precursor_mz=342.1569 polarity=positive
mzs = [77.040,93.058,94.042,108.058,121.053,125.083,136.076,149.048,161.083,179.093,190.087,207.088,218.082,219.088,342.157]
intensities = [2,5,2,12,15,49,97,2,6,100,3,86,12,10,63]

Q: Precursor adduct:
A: [M+H]+
Q: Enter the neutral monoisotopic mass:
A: 341.1488
Q: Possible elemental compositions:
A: C17H19N5O3 (+2.4 ppm), C13H23F3N3O2P (+4.8 ppm), C12H19F4N5O2 (+6.3 ppm), C12H28ClN5S2 (+6.3 ppm), C14H25F2NO4S (+7.0 ppm); 43 CHNOPSFCl formulas within 10 ppm
Q: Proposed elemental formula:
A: C17H19N5O3
Q: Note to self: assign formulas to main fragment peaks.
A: 207.088 C9H11N4O2+, 179.093 C8H11N4O+, 136.076 C8H10NO+
Q: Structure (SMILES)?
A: COc1ccc(N2CC(C(=O)Nc3nncn3C3CC3)CC2=O)cc1
Q: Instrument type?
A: Bruker timsTOF Pro 2
Q: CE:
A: stepped 20/40/60 eV
Q: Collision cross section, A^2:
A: 178.2
